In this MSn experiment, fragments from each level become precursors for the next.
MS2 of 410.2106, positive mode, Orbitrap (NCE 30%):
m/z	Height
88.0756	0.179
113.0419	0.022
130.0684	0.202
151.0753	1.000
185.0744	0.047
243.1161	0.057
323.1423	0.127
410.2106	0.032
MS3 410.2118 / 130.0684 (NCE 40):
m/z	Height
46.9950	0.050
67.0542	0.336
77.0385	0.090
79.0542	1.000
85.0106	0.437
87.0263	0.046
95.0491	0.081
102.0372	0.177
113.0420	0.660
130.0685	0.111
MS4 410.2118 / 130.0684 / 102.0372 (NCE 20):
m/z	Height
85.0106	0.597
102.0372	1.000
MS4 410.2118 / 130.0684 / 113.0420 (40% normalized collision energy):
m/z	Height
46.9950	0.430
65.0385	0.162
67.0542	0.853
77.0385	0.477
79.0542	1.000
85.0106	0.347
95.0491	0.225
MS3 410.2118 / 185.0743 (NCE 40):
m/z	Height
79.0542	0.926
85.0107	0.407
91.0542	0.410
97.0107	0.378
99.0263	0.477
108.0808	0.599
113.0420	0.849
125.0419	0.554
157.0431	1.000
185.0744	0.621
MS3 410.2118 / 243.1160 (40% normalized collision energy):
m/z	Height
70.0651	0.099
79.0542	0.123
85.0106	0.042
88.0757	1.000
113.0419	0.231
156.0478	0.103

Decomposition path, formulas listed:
C20H32N3O4S+, minus C14H20N2O4 gives C6H12NS+, minus C2H4 gives C4H8NS+
C20H32N3O4S+, minus C14H20N2O4 gives C6H12NS+, minus H3N gives C6H9S+
C20H32N3O4S+, minus C12H19NO3 gives C8H13N2OS+
C20H32N3O4S+, minus C9H13NO2 gives C11H19N2O2S+
{"adduct": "[M+H]+", "formula": "C20H31N3O4S", "smiles": "COc1ccc(CNC(=O)NCC2(N3CCOCC3)CCSCC2)cc1OC"}
